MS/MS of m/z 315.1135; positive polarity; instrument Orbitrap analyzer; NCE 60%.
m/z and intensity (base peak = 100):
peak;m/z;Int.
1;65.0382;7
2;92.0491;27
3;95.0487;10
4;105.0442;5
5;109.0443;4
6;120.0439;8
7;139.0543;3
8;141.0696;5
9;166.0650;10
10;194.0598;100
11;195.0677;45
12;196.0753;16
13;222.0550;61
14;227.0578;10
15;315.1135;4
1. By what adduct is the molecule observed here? [M+H]+
2. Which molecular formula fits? C20H14N2O2
3. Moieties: amide; benzene ring
4. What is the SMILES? O=C(Nc1ccccc1)c1ccc(-c2nc3ccccc3o2)cc1
